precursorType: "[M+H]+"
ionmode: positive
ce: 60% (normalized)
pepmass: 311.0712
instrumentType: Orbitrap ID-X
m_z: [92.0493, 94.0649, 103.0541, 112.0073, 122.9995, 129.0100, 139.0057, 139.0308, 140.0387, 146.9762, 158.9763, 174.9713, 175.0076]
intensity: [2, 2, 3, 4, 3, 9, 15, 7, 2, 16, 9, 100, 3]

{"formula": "C15H16Cl2N2O", "name": "N-(3,5-dichloro-2-ethoxybenzyl)-N-(3-pyridinylmethyl)amine", "smiles": "C(NCc1cccnc1)c1cc(Cl)cc(Cl)c1OCC"}
